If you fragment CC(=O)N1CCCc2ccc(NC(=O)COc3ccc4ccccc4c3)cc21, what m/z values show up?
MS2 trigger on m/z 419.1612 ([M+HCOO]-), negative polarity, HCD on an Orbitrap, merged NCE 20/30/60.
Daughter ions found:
small: 148.0761. medium: 190.0867,273.1390,315.1491,331.1441. large: 143.0494,373.1553.
